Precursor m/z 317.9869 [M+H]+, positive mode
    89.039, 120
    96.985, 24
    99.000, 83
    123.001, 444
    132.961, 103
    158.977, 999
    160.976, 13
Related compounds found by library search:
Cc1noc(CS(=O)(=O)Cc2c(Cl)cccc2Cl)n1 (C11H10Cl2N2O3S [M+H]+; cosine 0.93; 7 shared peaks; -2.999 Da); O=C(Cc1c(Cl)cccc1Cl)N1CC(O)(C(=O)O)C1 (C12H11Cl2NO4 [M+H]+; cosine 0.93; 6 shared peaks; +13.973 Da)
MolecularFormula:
C11H9Cl2N3O2S
Formula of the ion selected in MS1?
C11H10Cl2N3O2S+
Translate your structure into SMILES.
O=S(=O)(Cc1c(Cl)cccc1Cl)Nc1ncccn1
Which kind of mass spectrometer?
Bruker timsTOF Pro 2
Which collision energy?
60 eV
CCS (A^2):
157.0
